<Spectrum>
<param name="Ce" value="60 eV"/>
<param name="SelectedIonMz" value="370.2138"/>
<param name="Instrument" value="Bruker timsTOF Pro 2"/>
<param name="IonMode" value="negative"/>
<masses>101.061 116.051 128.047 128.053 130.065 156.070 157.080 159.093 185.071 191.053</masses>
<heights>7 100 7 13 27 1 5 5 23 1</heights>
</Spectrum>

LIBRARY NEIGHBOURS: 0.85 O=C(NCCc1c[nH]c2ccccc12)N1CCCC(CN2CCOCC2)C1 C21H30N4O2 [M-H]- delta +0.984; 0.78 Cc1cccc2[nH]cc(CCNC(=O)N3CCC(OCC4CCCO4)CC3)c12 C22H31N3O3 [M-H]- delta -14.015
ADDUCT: [M-H]-
CANDIDATE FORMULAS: C21H29N3O3 (+0.5 ppm), C21H32ClF2N (+5.2 ppm), C14H34FN5OS2 (+5.9 ppm), C14H34N3O6P (+6.9 ppm); 40 CHNOPSFCl formulas within 10 ppm
FORMULA: C21H29N3O3
SMILES: O=C(NCCc1c[nH]c2ccccc12)N1CCC(OCC2CCCO2)CC1
